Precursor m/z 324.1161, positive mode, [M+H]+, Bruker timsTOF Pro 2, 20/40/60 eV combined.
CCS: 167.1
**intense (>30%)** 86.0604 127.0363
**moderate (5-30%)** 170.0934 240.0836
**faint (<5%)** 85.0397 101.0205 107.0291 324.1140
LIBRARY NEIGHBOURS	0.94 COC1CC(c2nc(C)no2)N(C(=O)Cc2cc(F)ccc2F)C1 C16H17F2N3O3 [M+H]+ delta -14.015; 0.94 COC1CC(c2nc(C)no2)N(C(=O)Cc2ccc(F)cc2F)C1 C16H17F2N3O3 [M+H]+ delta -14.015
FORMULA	C15H15F2N3O3
FRAGMENTS	240.0836 C12H12F2NO2+; 127.0363 C7H5F2+; 86.0604 C4H8NO+
SMILES	Cc1noc(C2COCCN2C(=O)Cc2ccc(F)cc2F)n1
